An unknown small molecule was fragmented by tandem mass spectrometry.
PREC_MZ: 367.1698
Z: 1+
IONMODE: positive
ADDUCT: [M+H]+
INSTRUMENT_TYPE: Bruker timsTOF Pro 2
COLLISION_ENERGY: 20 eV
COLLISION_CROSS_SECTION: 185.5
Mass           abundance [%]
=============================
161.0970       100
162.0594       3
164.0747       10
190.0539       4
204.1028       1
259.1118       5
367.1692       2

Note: [M+H]+ assumed; M = 367.1698 - 1.0073 = 366.1625 Da.
Elemental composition C18H26N2O4S (+3.3 ppm, RDBE 7), picked from 75 formulas within 10 ppm.
Explaining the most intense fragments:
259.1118 C11H19N2O3S+, loss of C7H8O
190.0539 C7H12NO3S+, loss of C11H15NO
164.0747 C6H14NO2S+, loss of C12H13NO2
161.0970 C11H13O+, loss of C7H14N2O3S
Final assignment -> 3-cyclopropyl-1-[cyclopropyl(4-methoxyphenyl)methyl]-3-(2-methanesulfonylethyl)urea, C18H26N2O4S, C1CC1C(NC(=O)N(CCS(C)(=O)=O)C1CC1)c1ccc(OC)cc1
